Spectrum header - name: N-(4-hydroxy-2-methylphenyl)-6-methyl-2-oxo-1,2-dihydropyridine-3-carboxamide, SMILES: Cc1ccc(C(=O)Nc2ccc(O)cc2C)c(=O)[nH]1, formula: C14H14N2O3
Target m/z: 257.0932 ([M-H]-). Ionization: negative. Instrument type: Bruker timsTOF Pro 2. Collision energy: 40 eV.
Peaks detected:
108.045	100
148.040	45
122.061	41
120.045	28
121.052	25
132.045	18
239.082	17
107.037	10
92.050	9
238.074	7
257.092	5
133.040	5
